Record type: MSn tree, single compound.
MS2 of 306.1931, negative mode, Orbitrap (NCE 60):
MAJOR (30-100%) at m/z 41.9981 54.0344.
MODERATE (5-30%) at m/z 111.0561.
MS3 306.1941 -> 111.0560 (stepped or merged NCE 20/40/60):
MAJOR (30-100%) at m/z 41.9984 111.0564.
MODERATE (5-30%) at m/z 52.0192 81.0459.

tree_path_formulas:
C15H24N5O2- -(C10H17N3O)-> C5H7N2O-
How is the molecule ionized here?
[M-H]-
Formula:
C15H25N5O2
What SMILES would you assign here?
CCNC(=O)N1CCC(NC(=O)c2cc(C(C)C)nn2C)C1
